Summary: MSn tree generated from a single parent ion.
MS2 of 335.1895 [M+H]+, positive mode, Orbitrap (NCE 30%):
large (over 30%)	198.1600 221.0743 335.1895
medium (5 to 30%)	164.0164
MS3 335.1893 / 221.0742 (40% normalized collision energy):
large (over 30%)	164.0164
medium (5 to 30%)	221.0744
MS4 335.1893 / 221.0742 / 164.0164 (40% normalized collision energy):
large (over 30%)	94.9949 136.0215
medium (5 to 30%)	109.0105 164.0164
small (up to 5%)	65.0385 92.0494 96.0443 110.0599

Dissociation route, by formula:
C17H27N4OS+, minus C6H14N2 gives C11H13N2OS+, minus C3H7N gives C8H6NOS+
Molecular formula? C17H26N4OS. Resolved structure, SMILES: CCN1CCN(CCCNC(=O)c2cc3sccc3n2C)CC1.
